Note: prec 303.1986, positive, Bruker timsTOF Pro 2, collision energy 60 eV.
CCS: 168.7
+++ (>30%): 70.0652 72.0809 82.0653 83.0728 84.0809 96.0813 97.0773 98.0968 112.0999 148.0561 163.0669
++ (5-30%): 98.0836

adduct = [M+H]+
neutral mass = 302.1907
formula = C17H23FN4
rdbe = 8
groups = tertiary amine; aniline nitrogen; benzene ring; pyridine; piperazine; aryl fluoride
smiles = CC(Nc1ccnc2cc(F)ccc12)C1CN(C)CCN1C
